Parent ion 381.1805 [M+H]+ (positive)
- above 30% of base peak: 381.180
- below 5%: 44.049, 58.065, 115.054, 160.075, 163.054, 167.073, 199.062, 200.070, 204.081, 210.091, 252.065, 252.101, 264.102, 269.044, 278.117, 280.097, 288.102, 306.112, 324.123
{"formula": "C22H24N2O4", "smiles": "CN1CCC23C(=O)CC4C(=CCOC5CC(=O)N(c6c(O)cccc62)C3C54)C1", "name": "Vomicine", "main_family": "Loganiaceae", "instrument": "Orbitrap ID-X, MSn scans merged into one pseudo-MS2", "collision_energy": "stepped or merged NCE 20/40/60"}
